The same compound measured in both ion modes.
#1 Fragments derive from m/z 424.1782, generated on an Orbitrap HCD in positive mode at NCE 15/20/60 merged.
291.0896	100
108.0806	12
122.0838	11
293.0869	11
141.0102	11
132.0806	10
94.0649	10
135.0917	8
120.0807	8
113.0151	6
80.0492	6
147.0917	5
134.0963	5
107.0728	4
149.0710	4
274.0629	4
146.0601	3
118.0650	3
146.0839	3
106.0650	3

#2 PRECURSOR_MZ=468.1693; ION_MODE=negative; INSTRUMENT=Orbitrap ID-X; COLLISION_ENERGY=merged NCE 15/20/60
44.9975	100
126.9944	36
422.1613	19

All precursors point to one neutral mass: 423.1709 from 424.1782 as [M+H]+; 423.1711 from 468.1693 as [M+HCOO]-.
Q: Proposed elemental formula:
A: C24H26ClN3O2
Q: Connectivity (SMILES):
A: Cn1cccc1C(CNC(=O)COc1ccc(Cl)cc1)N1CCc2ccccc2C1
